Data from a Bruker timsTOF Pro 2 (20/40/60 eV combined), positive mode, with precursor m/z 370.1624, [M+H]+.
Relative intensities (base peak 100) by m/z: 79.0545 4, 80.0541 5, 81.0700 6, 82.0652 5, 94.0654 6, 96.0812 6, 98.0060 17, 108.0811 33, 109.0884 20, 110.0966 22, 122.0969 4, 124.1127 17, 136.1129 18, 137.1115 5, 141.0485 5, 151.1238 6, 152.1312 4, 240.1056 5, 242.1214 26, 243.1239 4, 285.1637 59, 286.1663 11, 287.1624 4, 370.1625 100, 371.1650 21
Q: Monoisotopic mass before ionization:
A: 369.1545
Q: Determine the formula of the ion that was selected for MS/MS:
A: C17H28N3O2S2+
Q: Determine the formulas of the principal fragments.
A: 285.1637 C14H25N2O2S+, 242.1214 C12H20NO2S+, 108.0811 C7H10N+
Q: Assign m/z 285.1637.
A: C14H25N2O2S+
Q: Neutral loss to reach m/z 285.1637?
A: C3H3NS
Q: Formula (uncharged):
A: C17H27N3O2S2
Q: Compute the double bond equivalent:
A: 6
Q: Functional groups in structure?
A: tertiary amine; sulfonamide; piperidine; thiazole
Q: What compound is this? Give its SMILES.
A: C=CCCCS(=O)(=O)N1CCC2(CC1)CC2N(C)Cc1nccs1
